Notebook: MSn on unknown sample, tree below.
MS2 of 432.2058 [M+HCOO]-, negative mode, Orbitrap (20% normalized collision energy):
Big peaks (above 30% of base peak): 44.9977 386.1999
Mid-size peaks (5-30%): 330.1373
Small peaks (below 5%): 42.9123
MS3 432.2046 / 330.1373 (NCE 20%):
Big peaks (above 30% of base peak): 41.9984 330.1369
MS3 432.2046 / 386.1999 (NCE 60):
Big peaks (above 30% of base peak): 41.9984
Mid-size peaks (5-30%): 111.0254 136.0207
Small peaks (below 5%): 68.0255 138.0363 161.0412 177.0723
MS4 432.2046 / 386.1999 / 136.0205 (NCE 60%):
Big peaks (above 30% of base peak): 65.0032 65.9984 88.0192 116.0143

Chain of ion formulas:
C21H27FN5O4-, minus C5H10O2 gives C16H17FN5O2-
C21H27FN5O4-, minus CH2O2 gives C20H25FN5O2-, minus C13H22N4O gives C7H3FNO-
- From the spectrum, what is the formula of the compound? C20H26FN5O2
- Tentative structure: CC1(C)CC(NC(=O)N2CCC(Cn3ccnn3)CC2)c2ccc(F)cc2O1
